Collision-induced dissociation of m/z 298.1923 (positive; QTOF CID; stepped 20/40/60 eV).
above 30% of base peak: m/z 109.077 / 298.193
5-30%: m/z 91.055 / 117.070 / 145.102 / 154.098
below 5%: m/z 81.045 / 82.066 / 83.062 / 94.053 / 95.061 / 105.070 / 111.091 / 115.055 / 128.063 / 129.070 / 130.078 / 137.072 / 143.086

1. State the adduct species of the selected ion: [M+H]+
2. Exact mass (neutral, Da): 297.1841
3. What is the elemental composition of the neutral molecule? C18H23N3O
4. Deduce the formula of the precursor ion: C18H24N3O+
5. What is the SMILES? CC(C(=O)NC1c2ccccc2CCC1C)c1ccnn1C
